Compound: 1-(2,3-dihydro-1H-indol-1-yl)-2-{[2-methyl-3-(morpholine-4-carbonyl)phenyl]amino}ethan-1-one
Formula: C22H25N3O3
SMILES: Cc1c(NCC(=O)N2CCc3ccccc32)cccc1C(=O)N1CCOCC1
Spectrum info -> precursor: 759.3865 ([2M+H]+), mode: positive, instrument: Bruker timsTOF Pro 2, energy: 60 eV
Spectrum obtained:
<peaks>
productMz=120.082; h=9; label=C8H10N+
productMz=146.062; h=3; label=C9H8NO+
productMz=148.077; h=5; label=C9H10NO+
productMz=233.129; h=100; label=C13H17N2O2+
productMz=293.130; h=9; label=C18H17N2O2+
productMz=380.198; h=6; label=C22H26N3O3+
</peaks>
Ion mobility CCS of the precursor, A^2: 277.0
